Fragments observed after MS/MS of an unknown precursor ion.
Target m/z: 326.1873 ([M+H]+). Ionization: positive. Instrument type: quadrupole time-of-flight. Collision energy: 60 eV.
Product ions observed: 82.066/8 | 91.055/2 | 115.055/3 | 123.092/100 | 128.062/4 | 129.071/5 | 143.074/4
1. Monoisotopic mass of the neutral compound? 325.1790
2. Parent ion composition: C19H24N3O2+
3. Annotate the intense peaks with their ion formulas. 143.074 C10H9N+, 129.071 C10H9+, 128.062 C10H8+, 123.092 C7H11N2+, 82.066 C5H8N+
4. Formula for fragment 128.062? C10H8+
5. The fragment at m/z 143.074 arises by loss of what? C9H15N2O2
6. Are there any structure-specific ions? 91.055 = benzyl/tropylium
7. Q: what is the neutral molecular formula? C19H23N3O2
8. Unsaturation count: 10
9. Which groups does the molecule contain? amide; benzene ring; pyrrolidine; pyrazole
10. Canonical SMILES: Cc1nn(C)c(C)c1CC(=O)N1CCC2(C1)OCc1ccccc12
11. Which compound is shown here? 1-{3H-spiro[2-benzofuran-1,3'-pyrrolidin]-1'-yl}-2-(1,3,5-trimethyl-1H-pyrazol-4-yl)ethan-1-one
